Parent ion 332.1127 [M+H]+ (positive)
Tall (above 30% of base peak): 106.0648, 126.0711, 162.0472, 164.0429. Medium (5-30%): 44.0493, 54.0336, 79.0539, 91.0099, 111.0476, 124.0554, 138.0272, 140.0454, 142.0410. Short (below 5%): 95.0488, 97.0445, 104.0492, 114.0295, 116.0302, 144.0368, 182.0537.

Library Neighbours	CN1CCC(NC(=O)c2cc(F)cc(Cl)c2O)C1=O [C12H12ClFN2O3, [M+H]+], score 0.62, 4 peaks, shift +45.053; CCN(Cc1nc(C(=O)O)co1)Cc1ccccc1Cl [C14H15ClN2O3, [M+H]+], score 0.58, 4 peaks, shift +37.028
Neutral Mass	331.1056
Formula	C13H13F4N5O
Precursor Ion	C13H14F4N5O+
Groups	urea; benzene ring; trifluoromethyl; aryl fluoride
Smiles	c1(F)c(C)cccc1NC(=O)NC(C)c1nc(C(F)(F)F)n[nH]1
Instrument	Orbitrap ID-X
Collision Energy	NCE 60%
